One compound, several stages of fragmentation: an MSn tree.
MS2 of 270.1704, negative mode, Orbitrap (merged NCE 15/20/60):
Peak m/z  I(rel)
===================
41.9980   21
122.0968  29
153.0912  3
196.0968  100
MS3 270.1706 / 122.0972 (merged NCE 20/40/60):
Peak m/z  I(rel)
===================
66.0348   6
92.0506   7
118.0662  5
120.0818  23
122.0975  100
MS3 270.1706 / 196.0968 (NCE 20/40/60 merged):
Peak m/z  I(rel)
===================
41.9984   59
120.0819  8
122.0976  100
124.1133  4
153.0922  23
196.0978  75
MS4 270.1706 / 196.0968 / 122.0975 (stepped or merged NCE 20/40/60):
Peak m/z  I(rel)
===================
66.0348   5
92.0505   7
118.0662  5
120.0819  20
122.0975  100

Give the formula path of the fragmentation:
C14H24NO4-, minus C6H12O4 gives C8H12N-
C14H24NO4-, minus C4H10O gives C10H14NO3-, minus C2H2O3 gives C8H12N-
adduct: [M-H]-
formula: C14H25NO4
smiles: CC(C)(C)OC(=O)NC(CC1CCCCC1)C(=O)O
name: Boc-dl-cha-oh
